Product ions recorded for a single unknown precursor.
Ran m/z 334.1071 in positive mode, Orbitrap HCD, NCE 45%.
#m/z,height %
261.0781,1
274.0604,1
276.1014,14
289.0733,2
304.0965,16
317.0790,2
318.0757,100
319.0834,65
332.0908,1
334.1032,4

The [M+H]+ assignment implies a neutral mass of 334.1071 - 1.0073 = 333.0998 Da.
Searched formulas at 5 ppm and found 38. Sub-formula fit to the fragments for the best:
C10H13F2N7O4 +0.3 ppm, 98%
C12H16F5NO4 -0.4 ppm, 98%
C20H15NO4 -0.9 ppm, 98%
Tie-break: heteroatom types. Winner C20H15NO4 (-0.9 ppm, RDBE 14); runner-up C10H13F2N7O4 needs more element kinds.
Identify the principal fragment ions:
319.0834 C19H13NO4+, loss of a methyl radical (CH3)
318.0757 C19H12NO4+, loss of CH4
304.0965 C19H14NO3+, loss of formaldehyde (CH2O)
276.1014 C18H14NO2+, loss of C2H2O2
Bond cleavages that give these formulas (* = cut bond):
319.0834 *N1Cc2c(ccc3c2OCO3)-c2ccc3cc4c(cc3c21)OCO4
318.0757 *N1Cc2c(ccc3c2OCO3)-c2ccc3cc4c(cc3c21)OCO4
Assign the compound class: Alkaloids and derivatives / Benzophenanthridine alkaloids
The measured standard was Dihydrosanguinarine (C20H15NO4), SMILES CN1Cc2c(ccc3c2OCO3)-c2ccc3cc4c(cc3c21)OCO4.
